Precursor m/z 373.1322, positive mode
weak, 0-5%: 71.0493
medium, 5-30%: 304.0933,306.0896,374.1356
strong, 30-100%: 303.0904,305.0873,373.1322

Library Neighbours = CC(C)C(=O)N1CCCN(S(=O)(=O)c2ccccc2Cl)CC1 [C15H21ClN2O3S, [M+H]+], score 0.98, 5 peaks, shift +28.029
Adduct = [M+H]+
Formula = C20H21ClN2O3
Fragments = 303.0904 C16H16ClN2O2+
Groups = amide, benzene ring, pyridine, aryl chloride
Smiles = O=C(c1ccnc(OC2CCOC2)c1)N1CCCCc2c(Cl)cccc21
Name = 6-chloro-1-[2-(oxolan-3-yloxy)pyridine-4-carbonyl]-2,3,4,5-tetrahydro-1H-1-benzazepine
Instrument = Bruker timsTOF Pro 2
Collision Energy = 20 eV
Ccs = 187.3
